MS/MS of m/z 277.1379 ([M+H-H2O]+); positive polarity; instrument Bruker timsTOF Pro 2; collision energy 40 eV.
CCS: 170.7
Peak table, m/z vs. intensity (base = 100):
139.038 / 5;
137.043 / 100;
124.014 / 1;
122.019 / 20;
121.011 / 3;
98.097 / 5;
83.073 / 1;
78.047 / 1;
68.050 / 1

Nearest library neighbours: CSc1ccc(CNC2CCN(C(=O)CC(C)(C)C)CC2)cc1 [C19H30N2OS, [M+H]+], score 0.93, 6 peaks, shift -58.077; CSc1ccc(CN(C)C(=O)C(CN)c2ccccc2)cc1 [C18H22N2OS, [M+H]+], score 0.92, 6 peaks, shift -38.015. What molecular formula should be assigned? C15H22N2O2S. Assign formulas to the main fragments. 137.043 C8H9S+; 122.019 C7H6S+; 98.097 C6H12N+. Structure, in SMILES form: CSc1ccc(CNC(=O)N(C)CC(O)C2CC2)cc1.
